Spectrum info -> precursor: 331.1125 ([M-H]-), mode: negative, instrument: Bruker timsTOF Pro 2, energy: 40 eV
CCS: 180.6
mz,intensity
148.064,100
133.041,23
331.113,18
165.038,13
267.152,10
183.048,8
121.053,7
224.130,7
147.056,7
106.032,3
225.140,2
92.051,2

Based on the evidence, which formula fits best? C17H20N2O3S. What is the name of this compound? N-[4-(2,4,6-trimethylbenzenesulfonamido)phenyl]acetamide. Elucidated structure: O=C(C)Nc1ccc(NS(=O)(=O)c2c(C)cc(C)cc2C)cc1.
